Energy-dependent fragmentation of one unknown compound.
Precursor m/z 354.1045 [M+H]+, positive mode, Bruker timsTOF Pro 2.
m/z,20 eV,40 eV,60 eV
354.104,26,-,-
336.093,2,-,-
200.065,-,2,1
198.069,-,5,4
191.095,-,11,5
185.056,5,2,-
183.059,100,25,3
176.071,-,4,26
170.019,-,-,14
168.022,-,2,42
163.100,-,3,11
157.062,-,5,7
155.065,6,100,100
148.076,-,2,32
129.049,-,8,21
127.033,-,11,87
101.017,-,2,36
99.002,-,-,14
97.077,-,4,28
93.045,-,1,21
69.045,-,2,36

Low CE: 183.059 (C8H11N2OS+) most intense. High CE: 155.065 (C7H11N2S+) most intense.
For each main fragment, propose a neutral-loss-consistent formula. 183.059 C8H11N2OS+, 176.071 C10H10NO2+, 168.022 C8H7ClNO+, 155.065 C7H11N2S+, 148.076 C9H10NO+, 129.049 C5H9N2S+, 101.017 C3H5N2S+, 99.002 C3H3N2S+. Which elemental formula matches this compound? C16H20ClN3O2S. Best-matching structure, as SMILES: Cc1cc(NC(=O)C(C)Sc2nccn2CC)c(OC)cc1Cl.
